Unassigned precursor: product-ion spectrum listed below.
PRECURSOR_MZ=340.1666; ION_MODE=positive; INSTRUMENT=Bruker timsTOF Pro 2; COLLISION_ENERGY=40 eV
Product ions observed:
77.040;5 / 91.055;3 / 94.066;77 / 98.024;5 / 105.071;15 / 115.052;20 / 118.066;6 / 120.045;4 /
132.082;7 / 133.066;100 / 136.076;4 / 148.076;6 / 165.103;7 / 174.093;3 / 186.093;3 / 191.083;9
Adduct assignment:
[M+H]+
Which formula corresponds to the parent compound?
C19H21N3O3
Any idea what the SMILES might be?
O=C(CCNC(=O)NC1c2ccccc2CC1O)Nc1ccccc1
Compound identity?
3-({[(1R,2S)-2-hydroxy-2,3-dihydro-1H-inden-1-yl]carbamoyl}amino)-N-phenylpropanamide
